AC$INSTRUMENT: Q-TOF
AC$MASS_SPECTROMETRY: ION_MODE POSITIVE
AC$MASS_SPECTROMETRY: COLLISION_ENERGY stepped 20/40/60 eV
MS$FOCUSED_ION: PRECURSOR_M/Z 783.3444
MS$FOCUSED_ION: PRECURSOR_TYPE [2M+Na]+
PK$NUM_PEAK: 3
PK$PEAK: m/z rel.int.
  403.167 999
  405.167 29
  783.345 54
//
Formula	C19H28N2O4S
Rdbe	7
